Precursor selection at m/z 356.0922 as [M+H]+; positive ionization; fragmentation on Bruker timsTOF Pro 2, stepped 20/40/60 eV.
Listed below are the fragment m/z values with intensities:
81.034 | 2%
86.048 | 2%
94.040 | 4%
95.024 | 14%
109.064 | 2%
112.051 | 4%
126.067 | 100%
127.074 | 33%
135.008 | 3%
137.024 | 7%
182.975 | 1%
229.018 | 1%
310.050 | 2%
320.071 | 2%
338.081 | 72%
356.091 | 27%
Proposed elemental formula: C14H17N3O6S. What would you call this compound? 2-ethoxy-5-[(3-methoxy-1-methyl-1H-pyrazol-4-yl)sulfamoyl]benzoic acid. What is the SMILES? CCOc1ccc(S(=O)(=O)Nc2cn(C)nc2OC)cc1C(=O)O.
